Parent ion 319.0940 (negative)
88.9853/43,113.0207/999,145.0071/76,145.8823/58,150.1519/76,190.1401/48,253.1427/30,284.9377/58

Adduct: [M-H]-
Candidate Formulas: C21H14F2O (0.0 ppm), C13H18F2N2O3S (+2.1 ppm), C9H17N6O5P (+4.6 ppm); 71 CHNOPSFCl formulas within 10 ppm
Formula: C13H18F2N2O3S
Fragments: 145.0071 C4H5N2O2S-; 113.0207 C6H3F2-
Smiles: CCCCS(=O)(=O)NCCNC(=O)c1c(F)cccc1F
Instrument: Bruker timsTOF Pro 2
Collision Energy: 40 eV
Ccs: 177.4
